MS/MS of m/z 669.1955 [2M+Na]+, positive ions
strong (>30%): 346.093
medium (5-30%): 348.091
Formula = C15H18ClN3O3
Fragments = 346.093 C15H18ClN3NaO3+
Instrument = Bruker timsTOF Pro 2
Collision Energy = 20 eV
Ccs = 235.0
